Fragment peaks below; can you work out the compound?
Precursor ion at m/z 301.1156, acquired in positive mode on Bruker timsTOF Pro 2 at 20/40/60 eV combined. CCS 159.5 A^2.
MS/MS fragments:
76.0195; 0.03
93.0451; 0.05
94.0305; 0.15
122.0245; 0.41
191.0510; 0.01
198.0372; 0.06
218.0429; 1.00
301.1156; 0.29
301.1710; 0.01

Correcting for [M+H-CH3OH]+, the parent compound comes out at 301.1156 + 31.0189 = 332.1345 Da.
Elemental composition C15H19F3N2O3 (-0.7 ppm, RDBE 6), picked from 61 formulas within 10 ppm.
Going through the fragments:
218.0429 C9H7F3NO2+, loss of C5H9N
198.0372 C9H6F2NO2+, loss of C5H10FN
122.0245 C6H4NO2+, loss of C8H12F3N
93.0451 C5H5N2+, loss of C9H11F3O2
For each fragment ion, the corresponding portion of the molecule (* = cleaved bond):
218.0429 *C(=O)c1cccnc1OC(C)C(F)(F)F
122.0245 *Oc1ncccc1C(*)=O
Structure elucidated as COC1(CNC(=O)c2cccnc2OC(C)C(F)(F)F)CCC1; its formula is C15H19F3N2O3.
